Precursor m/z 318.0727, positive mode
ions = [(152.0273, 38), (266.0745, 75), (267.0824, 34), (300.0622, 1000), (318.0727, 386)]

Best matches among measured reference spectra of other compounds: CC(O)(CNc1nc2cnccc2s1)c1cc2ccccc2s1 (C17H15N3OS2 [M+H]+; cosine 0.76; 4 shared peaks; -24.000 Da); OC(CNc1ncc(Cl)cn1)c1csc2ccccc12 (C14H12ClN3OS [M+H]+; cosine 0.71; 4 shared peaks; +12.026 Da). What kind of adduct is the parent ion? [M+H]+. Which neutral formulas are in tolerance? C15H15N3OS2 (-0.7 ppm), C10H7F4N7O (+1.9 ppm), C23H8FN (+4.2 ppm); 32 CHNOPSFCl formulas within 5 ppm. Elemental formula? C15H15N3OS2. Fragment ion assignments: 300.0622 C15H14N3S2+, 152.0273 C6H6N3S+. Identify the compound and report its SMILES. OC(CNc1nc2cnccc2s1)(c1cccs1)C1CC1. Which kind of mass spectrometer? Orbitrap ID-X. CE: 20% (normalized).
